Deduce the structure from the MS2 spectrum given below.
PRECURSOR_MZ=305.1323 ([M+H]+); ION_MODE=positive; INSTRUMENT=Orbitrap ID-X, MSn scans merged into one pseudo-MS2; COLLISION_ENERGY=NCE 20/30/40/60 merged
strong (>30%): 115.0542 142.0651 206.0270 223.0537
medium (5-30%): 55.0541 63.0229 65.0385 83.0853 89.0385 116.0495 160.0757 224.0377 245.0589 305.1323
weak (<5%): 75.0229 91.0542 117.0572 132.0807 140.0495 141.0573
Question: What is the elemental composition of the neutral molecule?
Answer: C16H20N2O2S
Question: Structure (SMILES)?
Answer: Cc1ccc2cccc(S(=O)(=O)NC(C)C3CCC3)c2n1
